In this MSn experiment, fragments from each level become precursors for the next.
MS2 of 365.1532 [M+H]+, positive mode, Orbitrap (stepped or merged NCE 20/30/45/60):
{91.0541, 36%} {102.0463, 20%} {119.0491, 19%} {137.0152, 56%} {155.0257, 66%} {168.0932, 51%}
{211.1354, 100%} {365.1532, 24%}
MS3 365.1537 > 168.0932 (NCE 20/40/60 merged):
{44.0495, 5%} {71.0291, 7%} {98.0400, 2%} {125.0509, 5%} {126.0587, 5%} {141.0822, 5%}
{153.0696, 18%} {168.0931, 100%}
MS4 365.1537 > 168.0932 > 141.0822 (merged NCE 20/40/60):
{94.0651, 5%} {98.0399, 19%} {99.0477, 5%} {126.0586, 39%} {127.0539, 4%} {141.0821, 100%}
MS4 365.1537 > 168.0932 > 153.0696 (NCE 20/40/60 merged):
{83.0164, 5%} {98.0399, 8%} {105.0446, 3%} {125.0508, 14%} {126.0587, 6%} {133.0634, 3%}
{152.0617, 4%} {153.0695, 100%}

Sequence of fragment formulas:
C18H23ClFN4O+ -(C10H12ClNO)-> C8H11FN3+ -(CHN)-> C7H10FN2+
C18H23ClFN4O+ -(C10H12ClNO)-> C8H11FN3+ -(CH3)-> C7H8FN3+
FORMULA	C18H22ClFN4O
SMILES	Clc1ccc(C(CO)N2CCN(c3ncnc(CC)c3F)CC2)cc1
